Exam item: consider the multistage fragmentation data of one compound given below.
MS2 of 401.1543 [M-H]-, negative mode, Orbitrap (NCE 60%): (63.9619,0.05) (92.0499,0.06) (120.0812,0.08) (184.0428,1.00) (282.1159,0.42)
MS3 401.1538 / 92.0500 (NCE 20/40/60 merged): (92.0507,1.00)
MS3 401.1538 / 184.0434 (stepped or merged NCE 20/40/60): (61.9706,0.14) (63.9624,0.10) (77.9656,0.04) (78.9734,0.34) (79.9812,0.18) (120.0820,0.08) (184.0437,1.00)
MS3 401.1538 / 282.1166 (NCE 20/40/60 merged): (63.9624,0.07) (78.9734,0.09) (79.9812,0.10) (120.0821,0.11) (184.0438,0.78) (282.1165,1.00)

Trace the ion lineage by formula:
C21H25N2O4S-, minus C15H19NO4S gives C6H6N-
C21H25N2O4S-, minus C13H15NO2 gives C8H10NO2S-
C21H25N2O4S-, minus C7H5NO gives C14H20NO3S-
- Molecular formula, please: C21H26N2O4S
- Putative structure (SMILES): Cc1ccc(C)c(S(=O)(=O)NC2CCCC(OC(=O)Nc3ccccc3)C2)c1
